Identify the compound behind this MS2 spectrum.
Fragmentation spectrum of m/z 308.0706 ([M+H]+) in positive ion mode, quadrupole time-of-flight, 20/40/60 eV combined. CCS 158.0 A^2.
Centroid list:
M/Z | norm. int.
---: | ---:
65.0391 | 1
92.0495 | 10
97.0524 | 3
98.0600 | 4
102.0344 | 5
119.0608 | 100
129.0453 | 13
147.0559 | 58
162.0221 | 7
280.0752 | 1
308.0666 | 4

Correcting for [M+H]+, the parent compound comes out at 308.0706 - 1.0073 = 307.0633 Da.
With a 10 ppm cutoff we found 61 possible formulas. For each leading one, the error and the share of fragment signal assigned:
C11H7F2N7O2 +1.3 ppm, 100%
C13H13N3O4S +2.1 ppm, 100%
C8H8F3N7O3 -2.4 ppm, 100%
Both C13H13N3O4S and C11H7F2N7O2 account for the product ions equally. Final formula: C13H13N3O4S (+2.1 ppm, RDBE 9).
My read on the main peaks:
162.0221 C5H8NO3S+, loss of C8H6N2O
147.0559 C8H7N2O+, loss of C5H7NO3S
129.0453 C8H5N2+, loss of C5H9NO4S
119.0608 C7H7N2+, loss of C6H7NO4S
92.0495 C6H6N+, loss of C7H8N2O4S
Parts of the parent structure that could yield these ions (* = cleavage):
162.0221 *S(=O)(=O)c1c(C)noc1C
147.0559 *N1CC(=O)Nc2ccccc21
92.0495 *Nc1ccccc1*
Result: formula C13H13N3O4S, SMILES Cc1noc(C)c1S(=O)(=O)N1CC(=O)Nc2ccccc21
